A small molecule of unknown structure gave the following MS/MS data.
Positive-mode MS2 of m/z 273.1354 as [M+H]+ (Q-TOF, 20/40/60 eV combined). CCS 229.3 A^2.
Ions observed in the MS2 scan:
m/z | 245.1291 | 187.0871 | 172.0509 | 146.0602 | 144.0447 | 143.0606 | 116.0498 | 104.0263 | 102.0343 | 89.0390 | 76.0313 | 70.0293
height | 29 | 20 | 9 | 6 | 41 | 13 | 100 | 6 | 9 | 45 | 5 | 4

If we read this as [M+H]+, the neutral should be 273.1354 - 1.0073 = 272.1281 Da.
Note: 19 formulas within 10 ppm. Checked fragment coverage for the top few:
C11H17FN4O3 -1.3 ppm, 21%
C6H18ClFN8O +1.9 ppm, 54%
C14H16N4O2 +2.9 ppm, 100%
C9H17ClN8 +6.1 ppm, 54%
Of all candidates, C14H16N4O2 explains the product ions best (+2.9 ppm, RDBE 9).
What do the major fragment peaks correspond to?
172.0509 C9H6N3O+, loss of C5H11NO
146.0602 C9H8NO+, loss of C5H9N3O
144.0447 C9H6NO+, loss of C5H11N3O
116.0498 C8H6N+, loss of C6H11N3O2
102.0343 C7H4N+, loss of C7H13N3O2
89.0390 C7H5+, loss of C7H12N4O2
76.0313 C6H4+, loss of C8H13N4O2
Fragment-to-structure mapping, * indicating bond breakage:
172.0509 *C(=O)c1ccccc1-n1ccnn1
76.0313 *c1ccccc1*
Our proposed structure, CC1COCCN1C(=O)c1ccccc1-n1ccnn1, matches the formula C14H16N4O2.
